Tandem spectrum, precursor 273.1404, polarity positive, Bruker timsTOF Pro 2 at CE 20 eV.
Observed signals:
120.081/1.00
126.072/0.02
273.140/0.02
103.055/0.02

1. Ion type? [M+H]+
2. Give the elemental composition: C16H17FN2O
3. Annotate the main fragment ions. 120.081 C8H10N+
4. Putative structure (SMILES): CN(C(=O)C(N)Cc1ccccc1)c1ccc(F)cc1
